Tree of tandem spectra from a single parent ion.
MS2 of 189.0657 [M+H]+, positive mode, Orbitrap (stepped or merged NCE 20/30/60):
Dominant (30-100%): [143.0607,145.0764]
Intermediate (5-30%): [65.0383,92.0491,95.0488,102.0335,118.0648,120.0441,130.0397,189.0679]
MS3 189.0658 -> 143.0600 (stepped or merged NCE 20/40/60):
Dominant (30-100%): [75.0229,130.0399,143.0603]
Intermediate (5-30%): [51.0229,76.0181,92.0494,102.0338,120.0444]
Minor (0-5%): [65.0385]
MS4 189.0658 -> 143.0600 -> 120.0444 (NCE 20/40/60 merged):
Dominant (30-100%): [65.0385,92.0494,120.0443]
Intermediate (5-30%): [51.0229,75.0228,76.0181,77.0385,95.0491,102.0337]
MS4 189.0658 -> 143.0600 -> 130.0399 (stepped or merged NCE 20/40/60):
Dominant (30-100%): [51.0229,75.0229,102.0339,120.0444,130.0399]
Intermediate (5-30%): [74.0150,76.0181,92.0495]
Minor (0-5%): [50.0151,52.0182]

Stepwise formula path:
C10H9N2O2+ -(CH2O2)-> C9H7N2+
Which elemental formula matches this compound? C10H8N2O2. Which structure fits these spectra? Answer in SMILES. Cc1nc2ccccc2nc1C(=O)O. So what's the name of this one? 3-methylquinoxaline-2-carboxylic acid.
